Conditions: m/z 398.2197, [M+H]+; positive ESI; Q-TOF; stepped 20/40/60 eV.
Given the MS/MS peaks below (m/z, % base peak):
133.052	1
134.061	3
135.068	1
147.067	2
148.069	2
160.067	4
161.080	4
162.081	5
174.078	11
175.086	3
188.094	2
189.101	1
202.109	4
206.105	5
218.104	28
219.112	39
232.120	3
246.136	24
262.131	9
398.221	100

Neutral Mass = 397.2114
Precursor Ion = C21H28N5O3+
Formula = C21H27N5O3
Smiles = n1(CC(O)COc2c(C)ccc(C)c2C)cnc2c(N3CCOCC3)ncnc21
